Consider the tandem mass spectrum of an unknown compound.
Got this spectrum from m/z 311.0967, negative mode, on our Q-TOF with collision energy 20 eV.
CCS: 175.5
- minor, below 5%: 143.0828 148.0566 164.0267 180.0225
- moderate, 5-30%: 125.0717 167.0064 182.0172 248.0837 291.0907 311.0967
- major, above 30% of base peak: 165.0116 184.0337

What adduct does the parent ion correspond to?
[M-H]-
Neutral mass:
312.1041
Product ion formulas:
248.0837 C14H15ClNO-, 184.0337 C9H8ClFN-, 125.0717 C6H9N2O-
Neutral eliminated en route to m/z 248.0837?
CH2FNO
Which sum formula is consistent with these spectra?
C15H18ClFN2O2
Name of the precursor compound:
3-[(1R,2S)-2-(4-chloro-3-fluorophenyl)cyclopropyl]-1-(oxan-4-yl)urea
Which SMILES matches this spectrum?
C(=O)(NC1CCOCC1)NC1CC1c1ccc(Cl)c(F)c1
